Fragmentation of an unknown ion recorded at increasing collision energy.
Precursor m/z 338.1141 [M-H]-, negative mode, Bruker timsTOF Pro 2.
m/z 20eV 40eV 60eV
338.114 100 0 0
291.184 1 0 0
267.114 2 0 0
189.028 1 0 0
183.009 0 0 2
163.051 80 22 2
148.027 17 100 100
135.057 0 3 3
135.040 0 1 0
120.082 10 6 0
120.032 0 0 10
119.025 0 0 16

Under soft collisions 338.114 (C18H16N3O4-) leads; under hard collisions 148.027 (C7H4N2O2-) leads.
Question: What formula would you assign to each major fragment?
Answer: 163.051 C8H7N2O2-; 148.027 C7H4N2O2-; 120.082 C8H10N-; 119.025 C6H3N2O-
Question: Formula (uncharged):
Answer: C18H17N3O4
Question: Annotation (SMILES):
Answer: c1c(NC(=O)C(=O)Nc2ccccc2CC)ccc2c1oc(=O)n2C
